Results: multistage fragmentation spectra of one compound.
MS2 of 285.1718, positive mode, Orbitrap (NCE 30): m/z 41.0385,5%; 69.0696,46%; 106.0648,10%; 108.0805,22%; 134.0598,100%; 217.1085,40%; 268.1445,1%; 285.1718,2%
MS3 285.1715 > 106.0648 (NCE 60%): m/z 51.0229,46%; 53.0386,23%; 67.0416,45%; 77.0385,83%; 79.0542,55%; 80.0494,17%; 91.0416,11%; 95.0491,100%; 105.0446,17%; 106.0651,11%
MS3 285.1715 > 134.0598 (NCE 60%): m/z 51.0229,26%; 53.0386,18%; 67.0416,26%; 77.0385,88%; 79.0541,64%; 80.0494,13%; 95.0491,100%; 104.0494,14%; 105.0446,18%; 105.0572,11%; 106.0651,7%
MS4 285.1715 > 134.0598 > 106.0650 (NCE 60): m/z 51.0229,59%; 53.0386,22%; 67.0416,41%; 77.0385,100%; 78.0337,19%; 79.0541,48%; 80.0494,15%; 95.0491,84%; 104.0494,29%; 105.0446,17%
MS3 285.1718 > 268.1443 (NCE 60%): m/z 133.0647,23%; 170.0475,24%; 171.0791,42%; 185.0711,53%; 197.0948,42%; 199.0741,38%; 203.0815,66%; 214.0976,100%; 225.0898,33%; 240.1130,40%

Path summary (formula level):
C16H21N4O+ -(C9H13N3O)-> C7H8N+
C16H21N4O+ -(C8H13N3)-> C8H8NO+ -(CO)-> C7H8N+
C16H21N4O+ -(H3N)-> C16H18N3O+
Which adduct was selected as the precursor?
[M+H]+
Determine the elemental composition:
C16H20N4O
Enter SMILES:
[nH]1ccc(C(=O)Nc2cnn(C(C)C3CC3)c2)c1C1CC1
